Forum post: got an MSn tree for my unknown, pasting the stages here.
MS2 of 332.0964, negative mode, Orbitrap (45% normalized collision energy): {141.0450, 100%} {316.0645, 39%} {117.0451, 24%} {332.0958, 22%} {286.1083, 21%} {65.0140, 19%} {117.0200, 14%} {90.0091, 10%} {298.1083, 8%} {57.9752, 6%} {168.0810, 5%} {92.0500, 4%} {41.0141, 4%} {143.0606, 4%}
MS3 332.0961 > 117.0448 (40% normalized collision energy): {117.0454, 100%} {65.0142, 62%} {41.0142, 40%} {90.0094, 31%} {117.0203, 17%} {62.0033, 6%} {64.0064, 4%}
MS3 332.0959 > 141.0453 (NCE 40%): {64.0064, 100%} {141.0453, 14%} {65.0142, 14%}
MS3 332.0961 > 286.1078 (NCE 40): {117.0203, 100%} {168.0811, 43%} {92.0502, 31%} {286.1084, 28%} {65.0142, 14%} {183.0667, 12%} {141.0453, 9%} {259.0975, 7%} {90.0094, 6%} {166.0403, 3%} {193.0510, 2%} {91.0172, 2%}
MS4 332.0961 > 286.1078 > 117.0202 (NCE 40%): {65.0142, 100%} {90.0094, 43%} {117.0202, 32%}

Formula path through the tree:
C18H14N5S- -(CH2S)-> C17H12N5-
1. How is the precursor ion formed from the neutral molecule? [M-H]-
2. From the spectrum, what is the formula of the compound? C18H15N5S
3. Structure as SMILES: c12cnn(-c3ccccc3)c1nc(SC)nc2Nc1ccccc1
